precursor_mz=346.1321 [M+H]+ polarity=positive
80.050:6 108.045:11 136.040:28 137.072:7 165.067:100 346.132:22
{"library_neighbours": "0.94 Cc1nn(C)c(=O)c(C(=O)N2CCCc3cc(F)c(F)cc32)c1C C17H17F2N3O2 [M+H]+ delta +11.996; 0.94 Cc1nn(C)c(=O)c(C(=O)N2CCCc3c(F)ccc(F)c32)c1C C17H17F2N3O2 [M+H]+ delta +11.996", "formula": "C18H20ClN3O2", "groups": "amide; benzene ring; aryl chloride", "smiles": "Cc1nn(C)c(=O)c(C(=O)N2CC(C)(C)c3c(Cl)cccc32)c1C", "instrument": "Bruker timsTOF Pro 2", "collision_energy": "stepped 20/40/60 eV", "ccs": "177.4"}
